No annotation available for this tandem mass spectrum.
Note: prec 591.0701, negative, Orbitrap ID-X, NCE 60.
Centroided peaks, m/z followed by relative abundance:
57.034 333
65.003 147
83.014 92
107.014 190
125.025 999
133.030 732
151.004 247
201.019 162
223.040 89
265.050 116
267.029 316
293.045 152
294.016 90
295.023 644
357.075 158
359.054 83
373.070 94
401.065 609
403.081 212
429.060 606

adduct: [M+Cl]-
formula: C30H20O11
smiles: O=C1c2c(O)cc(O)cc2OC(c2ccc(O)c(O)c2)C1c1c(O)cc(O)c2c(=O)cc(-c3ccc(O)cc3)oc12
name: 3'-Hydroxy-Volkensiflavon
reported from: Garcinia nervosa
